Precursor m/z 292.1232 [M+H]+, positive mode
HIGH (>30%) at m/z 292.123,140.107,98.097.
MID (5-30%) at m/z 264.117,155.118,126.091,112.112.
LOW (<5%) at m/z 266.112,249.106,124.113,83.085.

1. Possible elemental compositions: C13H23ClNO2P (+1.5 ppm), C7H16F3N5O4 (+1.7 ppm), C13H17N5OS (+1.9 ppm), C10H18FN5O2S (-2.1 ppm), C10H21N5OS2 (-9.7 ppm); 26 CHNOPSFCl formulas within 10 ppm
2. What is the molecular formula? C13H17N5OS
3. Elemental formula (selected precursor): C13H18N5OS+
4. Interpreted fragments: 140.107 C8H14NO+; 126.091 C7H12NO+; 112.112 C7H14N+; 98.097 C6H12N+
5. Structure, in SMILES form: C1CCCCCN1C(=O)Cn1nnc(-c2cccs2)n1
6. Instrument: Bruker timsTOF Pro 2
7. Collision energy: 20 eV
8. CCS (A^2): 170.2
